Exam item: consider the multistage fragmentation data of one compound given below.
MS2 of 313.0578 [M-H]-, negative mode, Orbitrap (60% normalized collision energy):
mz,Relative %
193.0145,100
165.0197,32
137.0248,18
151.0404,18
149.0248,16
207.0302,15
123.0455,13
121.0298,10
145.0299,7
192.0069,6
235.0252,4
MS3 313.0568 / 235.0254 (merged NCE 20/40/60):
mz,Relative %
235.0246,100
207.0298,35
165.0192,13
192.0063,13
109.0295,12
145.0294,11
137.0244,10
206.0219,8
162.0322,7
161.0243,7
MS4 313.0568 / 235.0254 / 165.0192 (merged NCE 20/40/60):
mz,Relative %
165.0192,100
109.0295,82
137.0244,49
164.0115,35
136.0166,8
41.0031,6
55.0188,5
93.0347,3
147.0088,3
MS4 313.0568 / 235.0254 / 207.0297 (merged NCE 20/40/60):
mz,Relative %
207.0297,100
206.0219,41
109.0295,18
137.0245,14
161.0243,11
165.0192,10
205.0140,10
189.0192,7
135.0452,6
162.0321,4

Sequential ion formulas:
C13H13O9-, minus C2H6O3 gives C11H7O6-, minus C3H2O2 gives C8H5O4-
C13H13O9-, minus C2H6O3 gives C11H7O6-, minus CO gives C10H7O5-
formula: C13H14O9
smiles: O=C1OC2C(OC(CO)C(O)C2O)c2c1cc(O)c(O)c2O
name: Norbergenin
reported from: Ardisia japonica, Mallotus philippinensis and others
